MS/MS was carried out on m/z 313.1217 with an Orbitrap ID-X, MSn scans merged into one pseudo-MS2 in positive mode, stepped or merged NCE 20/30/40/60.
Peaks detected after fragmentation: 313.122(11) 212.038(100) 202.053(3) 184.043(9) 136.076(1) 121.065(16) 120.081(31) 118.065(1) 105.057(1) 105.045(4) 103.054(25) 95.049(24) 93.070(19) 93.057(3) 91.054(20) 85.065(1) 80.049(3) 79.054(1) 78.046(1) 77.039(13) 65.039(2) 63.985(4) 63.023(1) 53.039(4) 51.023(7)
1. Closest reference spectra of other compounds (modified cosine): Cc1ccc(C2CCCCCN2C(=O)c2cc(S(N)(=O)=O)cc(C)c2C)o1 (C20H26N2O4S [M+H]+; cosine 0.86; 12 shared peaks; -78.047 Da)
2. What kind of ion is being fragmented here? [M+H]+
3. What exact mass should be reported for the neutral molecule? 312.1144
4. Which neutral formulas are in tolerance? C14H20N2O4S (+0.1 ppm), C12H22FO6P (+2.0 ppm), C8H21N6O3PS (+3.5 ppm), C15H16N6S (-4.1 ppm); 24 CHNOPSFCl formulas within 5 ppm
5. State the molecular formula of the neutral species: C14H20N2O4S
6. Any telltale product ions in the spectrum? 77.039 = phenyl
7. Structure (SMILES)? Cc1cc(S(N)(=O)=O)cc(C(=O)NCC2CCCO2)c1C
